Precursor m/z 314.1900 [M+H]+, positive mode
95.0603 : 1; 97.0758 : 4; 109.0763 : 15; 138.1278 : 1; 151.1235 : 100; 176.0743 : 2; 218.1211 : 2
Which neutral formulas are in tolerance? C15H27N3O2S (+1.0 ppm), C10H22F3N7O (-3.4 ppm), C11H27N3O7 (-7.0 ppm), C17H25F2NO2 (-8.3 ppm); 22 CHNOPSFCl formulas within 10 ppm. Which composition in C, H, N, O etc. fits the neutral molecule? C15H27N3O2S. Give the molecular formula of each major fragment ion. 151.1235 C9H15N2+; 109.0763 C6H9N2+; 97.0758 C5H9N2+. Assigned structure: Cc1cc(C)n(CC(C)CNC2CCCC2S(C)(=O)=O)n1. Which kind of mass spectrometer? Bruker timsTOF Pro 2. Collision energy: 40 eV. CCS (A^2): 167.9.
